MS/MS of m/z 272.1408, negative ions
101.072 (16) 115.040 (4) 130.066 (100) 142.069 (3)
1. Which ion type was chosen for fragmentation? [M-H]-
2. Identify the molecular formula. C15H19N3O2
3. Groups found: amide, benzene ring, indole
4. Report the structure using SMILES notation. c1ccc2c(c1)c(C)cn2CC(=O)NCC(=O)NCC
5. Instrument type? Bruker timsTOF Pro 2
6. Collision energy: 60 eV
7. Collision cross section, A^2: 169.2
